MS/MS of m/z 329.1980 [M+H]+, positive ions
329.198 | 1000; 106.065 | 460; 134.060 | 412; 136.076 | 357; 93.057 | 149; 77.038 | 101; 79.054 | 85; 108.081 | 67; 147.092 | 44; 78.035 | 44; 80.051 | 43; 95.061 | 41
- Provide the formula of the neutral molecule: C18H24N4O2
- Annotated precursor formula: C18H25N4O2+
- Major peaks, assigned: 147.092 C9H11N2+; 136.076 C8H10NO+; 134.060 C8H8NO+; 108.081 C7H10N+; 106.065 C7H8N+; 93.057 C6H7N+; 79.054 C6H7+; 77.038 C6H5+
- Can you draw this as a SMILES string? CCc1cncc(C(=O)N2CC(COC)C(c3cnn(C)c3)C2)c1
- Compound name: 3-ethyl-5-[(3S,4R)-3-(methoxymethyl)-4-(1-methyl-1H-pyrazol-4-yl)pyrrolidine-1-carbonyl]pyridine
- Which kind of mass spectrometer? Bruker timsTOF Pro 2
- Energy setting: 20/40/60 eV combined
- Collision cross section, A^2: 187.6
